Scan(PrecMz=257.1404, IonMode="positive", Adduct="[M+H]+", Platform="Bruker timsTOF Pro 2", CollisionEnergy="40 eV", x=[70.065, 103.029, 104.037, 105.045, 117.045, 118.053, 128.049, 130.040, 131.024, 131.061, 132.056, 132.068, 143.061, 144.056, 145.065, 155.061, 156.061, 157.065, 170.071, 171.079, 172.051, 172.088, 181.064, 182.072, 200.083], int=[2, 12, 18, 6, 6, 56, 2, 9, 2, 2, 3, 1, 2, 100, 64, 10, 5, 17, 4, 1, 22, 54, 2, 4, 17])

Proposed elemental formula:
C14H16N4O
Report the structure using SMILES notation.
N#Cc1ccc(N2CCCC2C(=O)NC2CC2)cn1
Compound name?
1-(6-cyanopyridin-3-yl)-N-cyclopropylpyrrolidine-2-carboxamide
